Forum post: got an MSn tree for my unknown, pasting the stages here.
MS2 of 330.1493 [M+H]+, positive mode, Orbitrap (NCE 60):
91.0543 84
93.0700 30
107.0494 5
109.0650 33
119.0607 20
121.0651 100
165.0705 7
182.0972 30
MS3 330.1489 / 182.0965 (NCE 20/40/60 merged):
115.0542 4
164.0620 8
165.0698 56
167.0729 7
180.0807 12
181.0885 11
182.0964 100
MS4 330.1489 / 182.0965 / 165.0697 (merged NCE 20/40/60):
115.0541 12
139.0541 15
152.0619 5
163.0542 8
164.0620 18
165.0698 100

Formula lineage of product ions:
C22H20NO2+, minus C9H8O2 gives C13H12N+, minus H3N gives C13H9+
Molecular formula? C22H19NO2. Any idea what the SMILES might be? COc1ccccc1CC(=O)Nc1ccc2c(c1)Cc1ccccc1-2.
